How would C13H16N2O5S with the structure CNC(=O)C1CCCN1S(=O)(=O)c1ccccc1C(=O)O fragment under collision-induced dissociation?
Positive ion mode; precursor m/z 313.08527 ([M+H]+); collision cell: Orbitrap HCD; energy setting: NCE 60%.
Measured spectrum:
[53.03850]=0.29 [58.02865]=0.12 [65.03846]=0.18 [70.06498]=1.00 [81.03334]=0.21 [121.02836]=0.32 [134.06001]=0.09 [198.02211]=0.08
